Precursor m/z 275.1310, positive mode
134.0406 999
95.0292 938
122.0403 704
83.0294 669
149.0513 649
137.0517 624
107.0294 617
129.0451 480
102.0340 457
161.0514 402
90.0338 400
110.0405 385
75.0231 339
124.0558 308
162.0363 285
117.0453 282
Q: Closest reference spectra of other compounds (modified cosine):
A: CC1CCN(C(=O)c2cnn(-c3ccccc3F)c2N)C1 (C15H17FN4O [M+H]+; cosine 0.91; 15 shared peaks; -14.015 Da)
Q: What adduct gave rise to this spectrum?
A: [M+H]+
Q: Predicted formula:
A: C14H15FN4O
Q: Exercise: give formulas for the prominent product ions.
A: 161.0514 C9H6FN2+, 95.0292 C6H4F+, 75.0231 C6H3+
Q: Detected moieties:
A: amide, benzene ring, pyrazole, aryl fluoride
Q: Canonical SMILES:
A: c1(F)ccccc1-n1ncc(C(=O)NCC2CC2)c1N
Q: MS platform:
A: Bruker timsTOF Pro 2
Q: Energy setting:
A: 60 eV
Q: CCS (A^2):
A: 165.6
